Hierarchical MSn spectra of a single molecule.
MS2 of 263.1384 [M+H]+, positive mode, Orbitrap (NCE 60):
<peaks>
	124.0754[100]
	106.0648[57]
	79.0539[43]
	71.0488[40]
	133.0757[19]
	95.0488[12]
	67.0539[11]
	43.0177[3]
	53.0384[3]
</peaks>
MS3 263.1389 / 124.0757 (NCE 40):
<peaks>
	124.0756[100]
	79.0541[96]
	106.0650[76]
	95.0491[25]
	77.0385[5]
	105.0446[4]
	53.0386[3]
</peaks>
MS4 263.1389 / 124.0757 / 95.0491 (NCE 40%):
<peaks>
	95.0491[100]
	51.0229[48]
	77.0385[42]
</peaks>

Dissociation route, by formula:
C14H19N2O3+, minus C7H9NO2 gives C7H10NO+, minus CH3N gives C6H7O+
Q: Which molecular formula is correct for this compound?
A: C14H18N2O3
Q: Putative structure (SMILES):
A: Cc1cc(C)nc(C(=O)NC2CC(CC(=O)O)C2)c1
Q: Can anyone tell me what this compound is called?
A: 2-[3-(4,6-dimethylpyridine-2-amido)cyclobutyl]acetic acid
